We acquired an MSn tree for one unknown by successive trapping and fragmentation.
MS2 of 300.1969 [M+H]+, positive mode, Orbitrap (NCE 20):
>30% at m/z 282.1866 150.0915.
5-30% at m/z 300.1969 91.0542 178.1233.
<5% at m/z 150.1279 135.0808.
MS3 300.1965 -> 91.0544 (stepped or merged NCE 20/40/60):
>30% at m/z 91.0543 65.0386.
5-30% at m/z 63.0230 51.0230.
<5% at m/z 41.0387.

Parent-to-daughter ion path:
C19H26NO2+ -(C12H19NO2)-> C7H7+
1. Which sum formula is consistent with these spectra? C19H25NO2
2. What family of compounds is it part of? Benzenoids > Benzene and substituted derivatives > Phenylpropanes
3. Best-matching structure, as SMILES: CC(CCc1ccccc1)NC(C)C(O)c1ccc(O)cc1
4. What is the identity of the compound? Lopac-N-153
